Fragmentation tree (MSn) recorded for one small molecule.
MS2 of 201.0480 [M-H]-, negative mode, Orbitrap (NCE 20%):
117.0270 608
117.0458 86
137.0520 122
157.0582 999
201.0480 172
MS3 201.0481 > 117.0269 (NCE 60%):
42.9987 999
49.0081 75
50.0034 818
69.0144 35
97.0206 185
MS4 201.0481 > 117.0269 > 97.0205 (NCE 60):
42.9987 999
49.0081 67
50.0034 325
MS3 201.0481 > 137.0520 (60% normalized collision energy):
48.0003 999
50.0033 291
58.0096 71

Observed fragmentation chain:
C8H7F2N2O2- -(C4H4O2)-> C4H3F2N2- -(FH)-> C4H2FN2-
C8H7F2N2O2- -(CHFO2)-> C7H6FN2-
From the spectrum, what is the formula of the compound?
C8H8F2N2O2
Can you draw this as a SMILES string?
C1CC1n1cc(C(=O)O)c(C(F)F)n1
